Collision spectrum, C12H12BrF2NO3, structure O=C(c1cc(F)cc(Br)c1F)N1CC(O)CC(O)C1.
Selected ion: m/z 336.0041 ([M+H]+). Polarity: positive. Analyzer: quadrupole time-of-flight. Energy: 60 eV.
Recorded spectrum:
strong (>30%): 112.0128 190.9305 218.9287
weak (<5%): 130.0224
